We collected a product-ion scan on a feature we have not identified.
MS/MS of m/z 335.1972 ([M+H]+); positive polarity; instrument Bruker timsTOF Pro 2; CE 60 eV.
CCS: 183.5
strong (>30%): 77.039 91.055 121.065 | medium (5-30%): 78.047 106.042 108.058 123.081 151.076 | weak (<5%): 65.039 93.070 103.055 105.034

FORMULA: C18H26N2O4
SMILES: O(C)c1ccc(OC)c(CN2CCN(C(=O)C3CCCO3)CC2)c1
